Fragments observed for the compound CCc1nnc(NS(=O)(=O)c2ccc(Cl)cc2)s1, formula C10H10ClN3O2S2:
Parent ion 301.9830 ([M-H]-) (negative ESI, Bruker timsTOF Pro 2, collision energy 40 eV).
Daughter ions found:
m/z: 214.9687 151.0071 174.9623 111.0009 103.9687 126.9952
RelativeIntensity: 999 171 95 63 52 32
annotation: - - [C6H4ClO2S-] [C6H4Cl-] - -
Ion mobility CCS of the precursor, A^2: 164.0
